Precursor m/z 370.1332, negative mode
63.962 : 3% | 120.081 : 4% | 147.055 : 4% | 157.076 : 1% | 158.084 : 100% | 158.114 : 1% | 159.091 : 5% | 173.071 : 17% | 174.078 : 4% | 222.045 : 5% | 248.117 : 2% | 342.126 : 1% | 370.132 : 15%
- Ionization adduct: [M-H]-
- Monoisotopic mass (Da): 371.1416
- Possible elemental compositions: C14H26FNO7S (-2.5 ppm), C18H21N5O2S (-3.0 ppm), C26H17N3 (-4.8 ppm); 38 CHNOPSFCl formulas within 5 ppm
- Which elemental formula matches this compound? C18H21N5O2S
- Can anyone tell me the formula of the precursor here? C18H20N5O2S-
- What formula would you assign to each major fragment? 120.081 C8H10N-
- SMILES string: c1nnnn1-c1c(C)cc(C)c(S(=O)(=O)Nc2c(C)cccc2C)c1C
- Proposed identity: N-(2,6-dimethylphenyl)-2,4,6-trimethyl-3-(1H-tetraazol-1-yl)benzenesulfonamide
- Instrument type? Orbitrap ID-X
- Which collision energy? merged NCE 20/30/60
